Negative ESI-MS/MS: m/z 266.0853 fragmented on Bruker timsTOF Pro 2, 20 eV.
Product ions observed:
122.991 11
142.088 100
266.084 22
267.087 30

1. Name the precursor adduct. [M-H]-
2. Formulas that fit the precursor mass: C13H17NO3S (-1.3 ppm), C14H10FN5 (+2.1 ppm), C7H18N5O2PS (+2.6 ppm); 17 CHNOPSFCl formulas within 10 ppm
3. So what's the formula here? C13H17NO3S
4. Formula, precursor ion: C13H16NO3S-
5. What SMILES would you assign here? O=C(O)CC1CCN(C(=O)Cc2ccsc2)CC1
6. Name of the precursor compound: 2-{1-[2-(thiophen-3-yl)acetyl]piperidin-4-yl}acetic acid
